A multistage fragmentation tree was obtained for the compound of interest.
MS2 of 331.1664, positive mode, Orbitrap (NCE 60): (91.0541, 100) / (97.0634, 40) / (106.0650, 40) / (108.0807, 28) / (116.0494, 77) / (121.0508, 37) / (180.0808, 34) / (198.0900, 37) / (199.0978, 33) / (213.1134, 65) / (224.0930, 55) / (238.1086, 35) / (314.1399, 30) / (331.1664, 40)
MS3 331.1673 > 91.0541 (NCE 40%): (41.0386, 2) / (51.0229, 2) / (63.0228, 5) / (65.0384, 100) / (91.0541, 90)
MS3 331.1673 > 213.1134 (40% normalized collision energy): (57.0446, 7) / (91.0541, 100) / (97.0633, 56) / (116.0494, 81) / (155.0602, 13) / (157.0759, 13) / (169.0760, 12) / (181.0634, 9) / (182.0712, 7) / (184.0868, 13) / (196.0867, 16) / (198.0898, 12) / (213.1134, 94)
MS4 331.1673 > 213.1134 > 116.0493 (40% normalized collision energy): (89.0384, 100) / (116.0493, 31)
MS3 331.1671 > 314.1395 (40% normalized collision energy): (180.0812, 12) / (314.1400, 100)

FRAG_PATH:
C19H19N6+ -(C12H12N6)-> C7H7+
C19H19N6+ -(H3N)-> C19H16N5+
adduct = [M+H]+
formula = C19H18N6
smiles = Cc1ccccc1Nc1nc(Nc2ccccc2)nc2c1cnn2C
